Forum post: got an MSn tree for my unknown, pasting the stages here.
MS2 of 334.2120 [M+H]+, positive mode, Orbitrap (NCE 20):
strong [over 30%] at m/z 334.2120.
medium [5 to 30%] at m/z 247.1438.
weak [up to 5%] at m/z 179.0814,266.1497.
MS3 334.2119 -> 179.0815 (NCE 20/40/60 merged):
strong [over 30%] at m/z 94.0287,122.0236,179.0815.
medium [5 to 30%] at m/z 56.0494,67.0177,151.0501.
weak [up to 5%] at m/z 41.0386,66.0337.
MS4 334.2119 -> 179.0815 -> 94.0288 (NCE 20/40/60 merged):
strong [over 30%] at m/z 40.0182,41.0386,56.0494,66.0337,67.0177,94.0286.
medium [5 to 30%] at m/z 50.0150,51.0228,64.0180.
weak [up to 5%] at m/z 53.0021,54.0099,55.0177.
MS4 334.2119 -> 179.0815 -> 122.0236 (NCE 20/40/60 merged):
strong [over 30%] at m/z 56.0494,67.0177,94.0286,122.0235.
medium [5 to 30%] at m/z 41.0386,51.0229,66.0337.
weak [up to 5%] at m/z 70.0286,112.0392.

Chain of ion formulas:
C18H28N3O3+ -(C9H17NO)-> C9H11N2O2+ -(C4H7NO)-> C5H4NO+
C18H28N3O3+ -(C9H17NO)-> C9H11N2O2+ -(C3H7N)-> C6H4NO2+
Candidate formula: C18H27N3O3
What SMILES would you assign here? O=C(NCCCN1CCOCC1)c1ccnc(OC2CCCC2)c1
